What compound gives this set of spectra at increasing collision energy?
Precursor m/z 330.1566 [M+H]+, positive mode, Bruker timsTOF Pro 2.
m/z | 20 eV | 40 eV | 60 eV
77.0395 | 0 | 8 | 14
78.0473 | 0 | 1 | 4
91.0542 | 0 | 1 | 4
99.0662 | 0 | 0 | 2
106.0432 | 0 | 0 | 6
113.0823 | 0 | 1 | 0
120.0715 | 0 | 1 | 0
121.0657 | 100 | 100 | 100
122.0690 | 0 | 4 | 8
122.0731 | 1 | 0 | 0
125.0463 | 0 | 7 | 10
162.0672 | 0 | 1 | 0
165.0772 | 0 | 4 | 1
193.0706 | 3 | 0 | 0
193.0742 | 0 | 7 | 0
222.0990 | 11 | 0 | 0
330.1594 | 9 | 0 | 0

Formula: C16H19N5O3
Smiles: COc1ccc(CN2CC(C(=O)Nc3nncn3C)CC2=O)cc1
